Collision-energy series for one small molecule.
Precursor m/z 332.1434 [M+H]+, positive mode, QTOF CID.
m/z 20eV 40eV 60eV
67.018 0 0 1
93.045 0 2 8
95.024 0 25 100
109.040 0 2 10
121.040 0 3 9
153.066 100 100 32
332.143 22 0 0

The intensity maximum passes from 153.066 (C7H9N2O2+) at low energy to 95.024 (C4H3N2O+) at high energy.
{"fragments": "153.066 C7H9N2O2+, 109.040 C5H5N2O+, 95.024 C4H3N2O+", "formula": "C17H21N3O2S", "smiles": "COCCn1ccc(C(=O)N2CC(C)(C)Sc3ccccc32)n1"}
